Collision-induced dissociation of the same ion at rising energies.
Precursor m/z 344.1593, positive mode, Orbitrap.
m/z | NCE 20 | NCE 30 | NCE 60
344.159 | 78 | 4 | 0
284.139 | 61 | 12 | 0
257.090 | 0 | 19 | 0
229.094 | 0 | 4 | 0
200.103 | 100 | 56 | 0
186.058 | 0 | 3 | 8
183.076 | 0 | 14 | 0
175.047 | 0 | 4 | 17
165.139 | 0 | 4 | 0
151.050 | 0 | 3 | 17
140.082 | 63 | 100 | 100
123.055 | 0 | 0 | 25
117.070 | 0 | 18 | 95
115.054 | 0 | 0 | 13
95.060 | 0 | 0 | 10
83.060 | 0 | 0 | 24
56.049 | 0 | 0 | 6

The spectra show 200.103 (C8H14N3O3+) as the strongest signal at low energy, with 140.082 (C6H10N3O+) taking its place at high energy.
1. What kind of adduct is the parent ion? [M+H]+
2. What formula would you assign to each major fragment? 284.139 C16H18N3O2+; 200.103 C8H14N3O3+; 183.076 C8H11N2O3+; 151.050 C7H7N2O2+; 140.082 C6H10N3O+; 123.055 C6H7N2O+; 117.070 C9H9+; 115.054 C9H7+
3. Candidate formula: C18H21N3O4
4. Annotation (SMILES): COC(=O)C(Cc1c[nH]n(C)c1=O)NC(=O)C1Cc2ccccc2C1
